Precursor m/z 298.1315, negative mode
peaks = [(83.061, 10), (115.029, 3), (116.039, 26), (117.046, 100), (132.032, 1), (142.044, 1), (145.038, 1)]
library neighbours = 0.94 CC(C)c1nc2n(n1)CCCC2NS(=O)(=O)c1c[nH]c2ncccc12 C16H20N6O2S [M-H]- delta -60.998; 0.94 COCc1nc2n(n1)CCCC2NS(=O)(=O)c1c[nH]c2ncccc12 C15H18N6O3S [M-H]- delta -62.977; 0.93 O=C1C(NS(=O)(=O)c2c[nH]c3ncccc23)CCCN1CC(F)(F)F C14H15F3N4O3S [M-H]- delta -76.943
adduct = [M-H]-
formula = C15H17N5O2
precursor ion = C15H16N5O2-
groups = ester, benzene ring, pyrazole
smiles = n1(CCC)c(C)nnc1COC(=O)c1cccc2cn[nH]c12
name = (5-methyl-4-propyl-4H-1,2,4-triazol-3-yl)methyl 1H-indazole-7-carboxylate
instrument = Bruker timsTOF Pro 2
collision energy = 60 eV
ccs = 169.0
